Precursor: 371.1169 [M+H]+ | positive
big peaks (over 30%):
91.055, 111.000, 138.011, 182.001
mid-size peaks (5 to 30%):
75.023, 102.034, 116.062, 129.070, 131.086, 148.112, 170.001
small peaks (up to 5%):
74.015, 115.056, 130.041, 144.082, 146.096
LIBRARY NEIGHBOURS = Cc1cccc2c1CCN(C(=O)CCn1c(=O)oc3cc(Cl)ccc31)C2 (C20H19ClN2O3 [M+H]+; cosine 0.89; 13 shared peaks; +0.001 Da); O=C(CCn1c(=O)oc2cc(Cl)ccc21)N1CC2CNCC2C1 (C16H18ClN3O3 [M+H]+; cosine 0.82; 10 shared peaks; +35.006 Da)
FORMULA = C20H19ClN2O3
FRAGMENTS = 182.001 C8H5ClNO2+; 170.001 C7H5ClNO2+; 148.112 C10H14N+; 138.011 C7H5ClN+; 131.086 C10H11+; 116.062 C9H8+; 102.034 C7H4N+; 91.055 C7H7+
SMILES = CC1Cc2ccccc2CN1C(=O)CCn1c(=O)oc2cc(Cl)ccc21
INSTRUMENT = Bruker timsTOF Pro 2
COLLISION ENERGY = 60 eV
CCS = 190.4
